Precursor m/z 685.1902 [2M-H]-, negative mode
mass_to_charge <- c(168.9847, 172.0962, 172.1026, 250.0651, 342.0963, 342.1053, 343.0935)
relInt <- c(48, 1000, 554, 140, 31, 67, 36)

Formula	C16H19ClFNO4
Fragments	172.0962 C8H14NO3-
Smiles	O=C(O)CCN(CC1CCCO1)C(=O)Cc1c(F)cccc1Cl
Instrument	Bruker timsTOF Pro 2
Collision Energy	40 eV
Ccs	257.5
